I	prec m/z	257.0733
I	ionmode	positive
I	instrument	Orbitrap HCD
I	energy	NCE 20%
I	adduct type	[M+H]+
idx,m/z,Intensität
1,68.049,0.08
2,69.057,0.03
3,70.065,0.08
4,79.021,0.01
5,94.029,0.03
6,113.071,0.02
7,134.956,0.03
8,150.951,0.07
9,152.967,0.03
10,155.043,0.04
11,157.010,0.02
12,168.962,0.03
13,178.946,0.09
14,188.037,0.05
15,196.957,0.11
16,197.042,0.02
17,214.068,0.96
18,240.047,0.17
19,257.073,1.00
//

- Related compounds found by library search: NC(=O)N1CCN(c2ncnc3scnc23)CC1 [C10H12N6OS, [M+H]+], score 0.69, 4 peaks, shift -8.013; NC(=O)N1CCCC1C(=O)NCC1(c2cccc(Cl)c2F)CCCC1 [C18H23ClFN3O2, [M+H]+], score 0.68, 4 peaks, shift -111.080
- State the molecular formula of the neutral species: C11H10F2N2O3
- Assign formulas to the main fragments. 240.047 C11H8F2NO3+, 214.068 C10H10F2NO2+, 70.065 C4H8N+, 69.057 C4H7N+, 68.049 C4H6N+
- Structure, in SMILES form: NC(=O)N1CC2Oc3c(F)ccc(F)c3OC2C1
